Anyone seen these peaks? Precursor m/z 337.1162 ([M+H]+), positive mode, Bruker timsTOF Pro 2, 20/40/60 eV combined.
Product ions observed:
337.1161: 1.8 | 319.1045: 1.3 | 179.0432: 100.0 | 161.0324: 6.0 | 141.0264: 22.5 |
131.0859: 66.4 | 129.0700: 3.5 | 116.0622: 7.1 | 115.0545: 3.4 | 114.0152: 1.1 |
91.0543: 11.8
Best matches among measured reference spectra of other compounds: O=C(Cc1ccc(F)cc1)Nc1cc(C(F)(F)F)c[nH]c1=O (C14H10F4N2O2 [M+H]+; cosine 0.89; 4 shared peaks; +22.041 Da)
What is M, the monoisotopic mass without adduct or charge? 336.1086
Formula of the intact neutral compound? C17H15F3N2O2
What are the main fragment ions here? 179.0432 C6H6F3N2O+, 141.0264 C6H3F2N2+, 131.0859 C10H11+
Neutral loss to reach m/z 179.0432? C11H10O
Identify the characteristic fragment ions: 91.0543 = benzyl/tropylium
Compound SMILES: C(F)(F)(F)c1c[nH]c(=O)c(NC(=O)Cc2ccc3c(c2)CCC3)c1
